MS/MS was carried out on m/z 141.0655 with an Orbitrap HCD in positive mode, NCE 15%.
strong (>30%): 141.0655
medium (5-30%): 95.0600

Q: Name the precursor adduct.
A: [M+H]+
Q: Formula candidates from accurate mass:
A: C6H8N2O2 (-2.5 ppm)
Q: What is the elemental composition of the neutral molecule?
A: C6H8N2O2
Q: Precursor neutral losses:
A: CH2O2 (formic acid (or H2O + CO)) to 95.0600
Q: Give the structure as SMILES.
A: Cn1nccc1CC(=O)O
